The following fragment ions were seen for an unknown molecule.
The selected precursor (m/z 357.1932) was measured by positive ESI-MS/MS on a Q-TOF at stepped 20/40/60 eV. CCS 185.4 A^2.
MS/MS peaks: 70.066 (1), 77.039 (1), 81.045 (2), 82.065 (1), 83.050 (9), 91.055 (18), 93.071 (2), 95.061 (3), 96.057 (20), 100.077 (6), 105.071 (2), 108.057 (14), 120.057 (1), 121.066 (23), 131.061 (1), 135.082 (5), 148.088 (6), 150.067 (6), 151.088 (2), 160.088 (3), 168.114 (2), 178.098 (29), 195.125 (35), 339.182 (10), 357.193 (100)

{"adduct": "[M+H]+", "formula": "C19H24N4O3", "smiles": "COc1ccccc1CCC(=O)NC1CCOCC1Nc1ccncn1"}
